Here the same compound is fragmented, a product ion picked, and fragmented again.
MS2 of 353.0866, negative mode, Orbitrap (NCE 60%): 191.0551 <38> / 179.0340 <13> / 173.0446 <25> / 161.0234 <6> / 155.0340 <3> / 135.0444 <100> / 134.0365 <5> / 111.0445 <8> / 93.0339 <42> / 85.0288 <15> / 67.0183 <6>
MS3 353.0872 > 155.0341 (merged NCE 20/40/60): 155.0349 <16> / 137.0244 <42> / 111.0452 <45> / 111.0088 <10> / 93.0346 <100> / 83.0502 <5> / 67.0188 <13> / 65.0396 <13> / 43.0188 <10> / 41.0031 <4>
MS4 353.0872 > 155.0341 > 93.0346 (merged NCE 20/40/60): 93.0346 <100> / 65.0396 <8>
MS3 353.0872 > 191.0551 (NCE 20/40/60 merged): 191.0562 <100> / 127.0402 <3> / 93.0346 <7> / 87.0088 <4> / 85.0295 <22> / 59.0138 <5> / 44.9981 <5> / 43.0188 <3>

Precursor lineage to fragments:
C16H17O9- -(C9H10O5)-> C7H7O4- -(CH2O3)-> C6H5O-
C16H17O9- -(C9H6O3)-> C7H11O6-
Ion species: [M-H]-
From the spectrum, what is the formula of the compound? C16H18O9
Identify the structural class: Organic oxygen compounds > Organooxygen compounds > Alcohols and polyols
Which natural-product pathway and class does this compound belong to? Shikimates and Phenylpropanoids > Phenylpropanoids (C6-C3)
Translate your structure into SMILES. O=C(C=Cc1ccc(O)c(O)c1)OC1C(O)CC(O)(C(=O)O)CC1O
Common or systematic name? Cryptochlorogenic acid
Natural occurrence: Prunus domestica, Morus alba, Cynara cardunculus, among others
